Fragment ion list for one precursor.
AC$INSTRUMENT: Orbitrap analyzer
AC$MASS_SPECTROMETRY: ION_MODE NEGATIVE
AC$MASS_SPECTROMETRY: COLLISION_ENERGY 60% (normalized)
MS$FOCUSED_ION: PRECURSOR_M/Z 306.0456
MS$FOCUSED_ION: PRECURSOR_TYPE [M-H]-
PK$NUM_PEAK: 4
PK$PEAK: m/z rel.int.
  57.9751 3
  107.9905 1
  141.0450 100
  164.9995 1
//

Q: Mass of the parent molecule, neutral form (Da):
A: 307.0528
Q: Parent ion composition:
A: C15H8N5OS-
Q: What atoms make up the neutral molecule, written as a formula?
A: C15H9N5OS
Q: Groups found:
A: benzene ring, indole, furan
Q: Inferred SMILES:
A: c1coc(-c2nnc3sc(-c4c[nH]c5ccccc45)nn23)c1
